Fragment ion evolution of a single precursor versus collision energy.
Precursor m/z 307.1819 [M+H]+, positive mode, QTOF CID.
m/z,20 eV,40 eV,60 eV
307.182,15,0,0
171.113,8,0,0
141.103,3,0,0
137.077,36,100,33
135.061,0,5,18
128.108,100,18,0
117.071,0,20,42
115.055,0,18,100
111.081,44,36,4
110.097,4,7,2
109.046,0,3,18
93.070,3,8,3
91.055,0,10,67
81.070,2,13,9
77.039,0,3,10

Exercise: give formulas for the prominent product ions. 137.077 C9H10F+, 135.061 C9H8F+, 128.108 C7H14NO+, 111.081 C7H11O+, 109.046 C7H6F+, 91.055 C7H7+, 81.070 C6H9+, 77.039 C6H5+
Determine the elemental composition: C17H23FN2O2
SMILES: Cc1cc(F)ccc1C(C)NC(=O)NC1CC12CCOCC2
